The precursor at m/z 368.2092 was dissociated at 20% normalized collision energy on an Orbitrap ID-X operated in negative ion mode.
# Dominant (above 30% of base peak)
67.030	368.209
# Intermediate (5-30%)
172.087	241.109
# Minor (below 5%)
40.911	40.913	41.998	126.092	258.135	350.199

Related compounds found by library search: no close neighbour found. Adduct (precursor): [M-H]-. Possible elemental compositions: C20H27N5O2 (0.0 ppm), C11H29FN9O2P (-0.3 ppm), C12H31N7O4S (+1.8 ppm), C15H27F4N5O (+3.5 ppm); 17 CHNOPSFCl formulas within 5 ppm. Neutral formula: C20H27N5O2. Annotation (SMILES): CC(CC(=O)NCc1cccnc1-n1ccnc1)NC(=O)C1CCCCC1.
